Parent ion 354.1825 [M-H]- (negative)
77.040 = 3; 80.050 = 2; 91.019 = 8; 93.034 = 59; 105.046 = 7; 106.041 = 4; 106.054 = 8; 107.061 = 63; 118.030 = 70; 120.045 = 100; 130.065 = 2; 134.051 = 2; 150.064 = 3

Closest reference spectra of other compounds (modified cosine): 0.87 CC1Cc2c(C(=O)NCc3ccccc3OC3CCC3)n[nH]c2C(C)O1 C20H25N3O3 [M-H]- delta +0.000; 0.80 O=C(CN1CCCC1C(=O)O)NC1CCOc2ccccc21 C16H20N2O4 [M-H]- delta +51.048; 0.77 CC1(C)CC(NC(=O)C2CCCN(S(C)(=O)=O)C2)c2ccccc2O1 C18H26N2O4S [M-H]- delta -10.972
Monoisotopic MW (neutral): 355.1896
From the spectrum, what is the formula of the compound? C20H25N3O3
Tentative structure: CC1Cc2c(C(=O)NCc3ccccc3OCC3CC3)n[nH]c2C(C)O1
MS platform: Bruker timsTOF Pro 2
Energy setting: 60 eV
Collision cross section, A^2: 191.8
